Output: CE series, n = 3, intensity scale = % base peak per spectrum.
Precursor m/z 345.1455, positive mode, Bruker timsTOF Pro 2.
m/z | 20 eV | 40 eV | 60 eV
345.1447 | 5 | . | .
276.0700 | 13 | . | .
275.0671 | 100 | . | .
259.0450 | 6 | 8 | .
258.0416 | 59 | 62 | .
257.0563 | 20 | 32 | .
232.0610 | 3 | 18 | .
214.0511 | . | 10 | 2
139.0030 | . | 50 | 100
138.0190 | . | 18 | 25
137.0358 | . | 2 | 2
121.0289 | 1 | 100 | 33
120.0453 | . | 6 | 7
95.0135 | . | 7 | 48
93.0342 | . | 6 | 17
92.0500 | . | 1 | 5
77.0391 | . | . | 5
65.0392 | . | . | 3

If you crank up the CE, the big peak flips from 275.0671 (C13H11N2O5+) to 139.0030 (C6H3O4+).
Q: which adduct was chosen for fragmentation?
[M+H]+
Exercise: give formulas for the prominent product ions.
275.0671 C13H11N2O5+, 258.0416 C13H8NO5+, 257.0563 C13H9N2O4+, 232.0610 C12H10NO4+, 214.0511 C12H8NO3+, 139.0030 C6H3O4+, 138.0190 C6H4NO3+, 95.0135 C5H3O2+
Neutral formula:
C18H20N2O5
Structural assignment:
c1(C(=O)Nc2ccc(C(=O)NC(C)(C)CC)cc2)ccc(C(=O)O)o1
